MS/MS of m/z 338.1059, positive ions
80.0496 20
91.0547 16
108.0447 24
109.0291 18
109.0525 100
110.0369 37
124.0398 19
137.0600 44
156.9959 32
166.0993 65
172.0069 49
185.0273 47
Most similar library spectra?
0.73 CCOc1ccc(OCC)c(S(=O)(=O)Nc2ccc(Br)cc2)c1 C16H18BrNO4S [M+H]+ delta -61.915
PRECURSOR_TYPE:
[M+H]+
Formulas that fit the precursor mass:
C14H13F2N5O3 (-0.1 ppm), C16H19NO5S (+0.7 ppm), C13H18ClF2N3O3 (-5.5 ppm), C14H16FN5O2S (-6.7 ppm), C14H22ClFNO3P (-7.0 ppm); 72 CHNOPSFCl formulas within 10 ppm
Candidate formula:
C16H19NO5S
What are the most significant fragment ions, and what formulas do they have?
172.0069 C6H6NO3S+; 166.0993 C10H14O2+; 109.0525 C6H7NO+
Candidate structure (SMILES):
O=S(=O)(Nc1cccc(O)c1)c1cc(OCC)ccc1OCC
Instrument:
Bruker timsTOF Pro 2
CE:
20/40/60 eV combined
CCS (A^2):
174.3
